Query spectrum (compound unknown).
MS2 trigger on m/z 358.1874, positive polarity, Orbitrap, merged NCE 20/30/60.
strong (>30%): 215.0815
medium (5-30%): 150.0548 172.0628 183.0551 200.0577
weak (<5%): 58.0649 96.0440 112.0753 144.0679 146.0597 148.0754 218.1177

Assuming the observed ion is [M+H]+, M is 358.1874 - 1.0073 = 357.1801 Da.
Note: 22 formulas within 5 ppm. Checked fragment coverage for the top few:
C18H23N5O3 +0.1 ppm, 100%
C15H32FNO3S2 -1.8 ppm, 88%
C10H27N7O5S +1.9 ppm, 81%
C11H29ClN7O2P -2.1 ppm, 79%
C13H24ClN9O +2.5 ppm, 97%
In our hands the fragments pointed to C18H23N5O3: +0.1 ppm, RDBE 10.
My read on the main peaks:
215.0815 C12H11N2O2+, loss of C6H13N3O
183.0551 C11H7N2O+, loss of C7H17N3O2
96.0440 C5H6NO+, loss of C13H18N4O2
Observed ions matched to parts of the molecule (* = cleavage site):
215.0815 *C(=O)c1cnn(-c2ccccc2OC)c1C
183.0551 *C(=O)c1cnn(-c2ccccc2*)c1C
All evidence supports C18H23N5O3 with the connectivity C(C(N)=O)N1CCN(C(=O)c2cnn(-c3ccccc3OC)c2C)CC1.
